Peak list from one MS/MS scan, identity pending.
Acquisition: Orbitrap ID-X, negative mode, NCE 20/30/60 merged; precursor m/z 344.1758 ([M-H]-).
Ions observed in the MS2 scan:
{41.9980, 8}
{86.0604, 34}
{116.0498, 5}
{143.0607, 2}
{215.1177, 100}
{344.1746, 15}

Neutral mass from [M-H]-: 344.1758 + 1.0073 = 345.1831 Da.
Considering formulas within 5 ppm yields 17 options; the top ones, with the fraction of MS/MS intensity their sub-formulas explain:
C12H29FN3O5P +0.6 ppm, 95%
C12H21F2N9O -1.8 ppm, 100%
C22H23N3O -3.0 ppm, 100%
C11H28FN5O4S -4.4 ppm, 95%
Candidate C22H23N3O preferred (-3.0 ppm, RDBE 13); candidates such as C12H21F2N9O achieve the same coverage only with more heteroatom kinds.
Peak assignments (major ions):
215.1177 C13H15N2O-, loss of C9H7N
116.0498 C8H6N-, loss of C14H16N2O
86.0604 C4H8NO-, loss of C18H14N2
41.9980 CNO-, loss of C21H22N2; cyanate
Substructure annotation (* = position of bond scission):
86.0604 *N(*)C(=O)CCC
Result: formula C22H23N3O, SMILES CCCC(=O)N(Cc1cccc2[nH]ccc12)Cc1cccc2[nH]ccc12
